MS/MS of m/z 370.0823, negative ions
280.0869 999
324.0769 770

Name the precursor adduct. [M+HCOO]-. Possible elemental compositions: C17H15ClF3N (-1.3 ppm), C20H11N3O2 (-3.2 ppm), C12H13ClFN7O (-4.1 ppm), C18H10F3N3 (+4.4 ppm); 33 CHNOPSFCl formulas within 5 ppm. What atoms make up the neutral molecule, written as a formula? C20H11N3O2. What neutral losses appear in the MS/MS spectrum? CH2O2 (formic acid from the adduct) to 324.0769. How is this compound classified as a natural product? Alkaloids > Tryptophan alkaloids > Carbazole alkaloids. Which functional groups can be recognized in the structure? imide; benzene ring; indole. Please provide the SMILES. O=C1NC(=O)c2c1c1c3ccccc3[nH]c1c1[nH]c3ccccc3c21. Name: arcyriaflavin a. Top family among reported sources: Enteridiidae. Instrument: Orbitrap ID-X. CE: 60% (normalized).
